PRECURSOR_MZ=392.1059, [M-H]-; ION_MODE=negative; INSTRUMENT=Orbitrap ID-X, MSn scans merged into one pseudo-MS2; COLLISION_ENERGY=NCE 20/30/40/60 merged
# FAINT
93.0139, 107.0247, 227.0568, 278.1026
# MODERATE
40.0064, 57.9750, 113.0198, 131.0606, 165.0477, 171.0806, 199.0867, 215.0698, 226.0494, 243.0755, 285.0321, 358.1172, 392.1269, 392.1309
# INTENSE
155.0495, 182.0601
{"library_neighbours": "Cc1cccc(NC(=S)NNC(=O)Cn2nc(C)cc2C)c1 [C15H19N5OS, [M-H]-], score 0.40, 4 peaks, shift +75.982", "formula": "C21H19N3O3S", "smiles": "c1(C=NNC(=S)NCc2ccccc2)ccc(-c2ccc(C(=O)O)cc2C)o1"}
